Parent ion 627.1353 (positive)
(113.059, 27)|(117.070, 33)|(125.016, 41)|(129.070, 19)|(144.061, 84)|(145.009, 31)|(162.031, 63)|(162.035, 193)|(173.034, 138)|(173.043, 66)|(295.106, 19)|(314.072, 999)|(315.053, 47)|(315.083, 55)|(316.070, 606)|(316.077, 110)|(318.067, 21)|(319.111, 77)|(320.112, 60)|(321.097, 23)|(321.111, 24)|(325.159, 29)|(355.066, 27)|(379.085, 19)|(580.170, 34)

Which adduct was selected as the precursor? [2M+H]+. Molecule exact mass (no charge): 313.0652. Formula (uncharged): C13H16ClN3O2S. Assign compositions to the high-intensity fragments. 314.072 C13H17ClN3O2S+; 144.061 C5H10N3S+; 125.016 C7H6Cl+. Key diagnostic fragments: 125.016 = chlorobenzyl. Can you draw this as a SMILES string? CCC(NS(=O)(=O)c1cnn(C)c1)c1cccc(Cl)c1. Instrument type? Bruker timsTOF Pro 2. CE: 40 eV.
